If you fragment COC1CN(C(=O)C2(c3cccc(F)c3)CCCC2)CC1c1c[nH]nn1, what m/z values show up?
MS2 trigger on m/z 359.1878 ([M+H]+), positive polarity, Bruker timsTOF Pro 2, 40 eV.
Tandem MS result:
109.046,999 <C7H6F+>
163.093,853 <C11H12F+>
169.109,58
80.050,34 <C5H6N+>
92.050,24
